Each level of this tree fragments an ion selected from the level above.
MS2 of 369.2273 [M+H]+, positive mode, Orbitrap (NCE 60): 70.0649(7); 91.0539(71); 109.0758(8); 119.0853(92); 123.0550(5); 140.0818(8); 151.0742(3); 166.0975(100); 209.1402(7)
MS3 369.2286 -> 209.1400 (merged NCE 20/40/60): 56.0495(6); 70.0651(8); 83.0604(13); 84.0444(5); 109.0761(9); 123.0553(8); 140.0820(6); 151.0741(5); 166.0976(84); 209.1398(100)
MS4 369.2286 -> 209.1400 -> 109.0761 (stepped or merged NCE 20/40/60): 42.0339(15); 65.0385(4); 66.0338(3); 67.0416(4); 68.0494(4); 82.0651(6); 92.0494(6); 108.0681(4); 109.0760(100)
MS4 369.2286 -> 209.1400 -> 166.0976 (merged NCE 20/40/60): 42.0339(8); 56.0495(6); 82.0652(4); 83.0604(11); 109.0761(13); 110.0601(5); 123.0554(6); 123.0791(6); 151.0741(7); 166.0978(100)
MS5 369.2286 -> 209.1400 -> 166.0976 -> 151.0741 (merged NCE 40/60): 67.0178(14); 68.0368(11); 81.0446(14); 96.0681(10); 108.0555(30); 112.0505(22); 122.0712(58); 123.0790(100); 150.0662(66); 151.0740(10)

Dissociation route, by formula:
C21H29N4O2+ -(C11H12O)-> C10H17N4O+ -(C4H8N2O)-> C6H9N2+
C21H29N4O2+ -(C11H12O)-> C10H17N4O+ -(C2H5N)-> C8H12N3O+ -(CH3)-> C7H9N3O+
Formula: C21H28N4O2
Smiles: C(=O)(CC(C)(C)c1ccccc1)N1CCN(c2nc(C)cc(OC)n2)CC1
